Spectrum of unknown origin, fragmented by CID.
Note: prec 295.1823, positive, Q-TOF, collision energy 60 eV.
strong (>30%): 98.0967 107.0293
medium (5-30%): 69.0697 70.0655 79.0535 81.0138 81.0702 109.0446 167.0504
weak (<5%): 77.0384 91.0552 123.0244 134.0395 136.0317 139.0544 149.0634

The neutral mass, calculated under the [M+H]+ assumption, is 295.1823 - 1.0073 = 294.1750 Da.
Within 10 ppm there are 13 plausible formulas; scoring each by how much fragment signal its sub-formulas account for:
C9H23FN8S -0.1 ppm, 50%
C16H23FN2O2 +2.3 ppm, 99%
C19H22N2O +6.2 ppm, 53%
C9H20F2N8O +7.5 ppm, 53%
A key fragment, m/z 107.0293, matches C7H4F+ derived from C16H23FN2O2 and has no counterpart in C19H22N2O.
Fragment-based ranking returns C16H23FN2O2; error = +2.3 ppm, RDBE = 6.
Product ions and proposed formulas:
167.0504 C9H8FO2+, loss of C7H16N2
134.0395 C8H5FN+, loss of C8H19NO2
109.0446 C7H6F+, loss of C9H18N2O2; fluorobenzyl
107.0293 C7H4F+, loss of C9H20N2O2
98.0967 C6H12N+, loss of C10H12FNO2
81.0702 C6H9+, loss of C10H15FN2O2
79.0535 C6H7+, loss of C10H17FN2O2
70.0655 C4H8N+, loss of C12H16FNO2
69.0697 C5H9+, loss of C11H15FN2O2
Suggested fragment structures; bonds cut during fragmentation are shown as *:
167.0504 *C(=O)c1ccc(COC)c(F)c1
109.0446 *Cc1ccc(*)cc1F
107.0293 *Cc1ccc(*)cc1F
98.0967 *C1CCCNCC1
With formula C16H23FN2O2, the structure that explains the spectrum is O=C(c1ccc(COC)c(F)c1)N(C)C1CCCNCC1.
The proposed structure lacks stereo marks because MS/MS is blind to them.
